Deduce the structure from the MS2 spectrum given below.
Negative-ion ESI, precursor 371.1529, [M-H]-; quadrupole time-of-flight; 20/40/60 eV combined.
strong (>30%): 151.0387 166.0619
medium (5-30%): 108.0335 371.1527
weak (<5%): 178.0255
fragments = 166.0619 C7H8N3O2-; 108.0335 C5H4N2O-
formula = C19H21FN4O3
rdbe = 11
smiles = COc1ncc(NC(=O)N2CCCC2Cc2cccc(F)c2)cc1C(N)=O
